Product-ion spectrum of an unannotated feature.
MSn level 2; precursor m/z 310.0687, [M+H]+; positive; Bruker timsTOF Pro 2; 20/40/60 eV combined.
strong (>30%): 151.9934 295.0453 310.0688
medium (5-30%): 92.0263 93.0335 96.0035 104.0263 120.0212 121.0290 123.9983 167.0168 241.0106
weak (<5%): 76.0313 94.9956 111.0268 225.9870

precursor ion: C13H16N3O2S2+
fragments: 295.0453 C12H13N3O2S2+; 167.0168 C8H7O2S+; 111.0268 C6H7S+; 96.0035 C5H4S+; 94.9956 C5H3S+; 76.0313 C6H4+
neutral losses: CH3 (a methyl radical) to 295.0453
formula: C13H15N3O2S2
groups: amide; benzene ring
smiles: CC(C)c1nsc(NC(=O)c2ccc(S(C)=O)cc2)n1
